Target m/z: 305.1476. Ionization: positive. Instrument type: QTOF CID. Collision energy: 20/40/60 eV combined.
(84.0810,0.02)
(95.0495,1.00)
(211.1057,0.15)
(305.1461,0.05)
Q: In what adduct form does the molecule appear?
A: [M+H]+
Q: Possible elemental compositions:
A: C14H19F3N2O2 (+1.5 ppm), C17H18F2N2O (+5.3 ppm), C16H20N2O4 (-6.5 ppm), C11H23F3N2O2S (-9.6 ppm); 30 CHNOPSFCl formulas within 10 ppm
Q: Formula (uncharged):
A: C14H19F3N2O2
Q: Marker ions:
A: 84.0810 = tetrahydropyridinium (piperidine type)
Q: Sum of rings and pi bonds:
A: 5
Q: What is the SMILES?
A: Cc1ccc(CN2CCCC(C(=O)NCC(F)(F)F)C2)o1
